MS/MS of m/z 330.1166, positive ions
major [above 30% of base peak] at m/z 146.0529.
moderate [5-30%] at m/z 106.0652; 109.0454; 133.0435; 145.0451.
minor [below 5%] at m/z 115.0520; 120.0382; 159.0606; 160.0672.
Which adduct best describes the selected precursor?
[M+H]+
Suggest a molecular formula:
C15H20FNO4S
Compound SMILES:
CCS(=O)(=O)CC(=O)NCC1CCOC1c1ccc(F)cc1
Which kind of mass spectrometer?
Bruker timsTOF Pro 2
Energy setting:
60 eV
CCS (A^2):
175.6
